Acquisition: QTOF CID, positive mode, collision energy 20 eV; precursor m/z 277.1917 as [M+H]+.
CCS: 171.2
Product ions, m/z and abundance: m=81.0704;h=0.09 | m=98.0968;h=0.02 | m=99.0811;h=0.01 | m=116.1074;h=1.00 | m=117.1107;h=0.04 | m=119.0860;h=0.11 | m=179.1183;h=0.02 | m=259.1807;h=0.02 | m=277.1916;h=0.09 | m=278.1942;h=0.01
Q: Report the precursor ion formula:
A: C16H25N2O2+
Q: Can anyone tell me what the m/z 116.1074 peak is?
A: C6H14NO+
Q: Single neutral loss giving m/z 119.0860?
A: C7H14N2O2
Q: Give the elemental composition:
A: C16H24N2O2
Q: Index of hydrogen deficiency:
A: 6
Q: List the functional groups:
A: alcohol, urea, benzene ring
Q: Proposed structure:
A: CCc1ccc(CNC(=O)NC2CCC(CO)C2)cc1
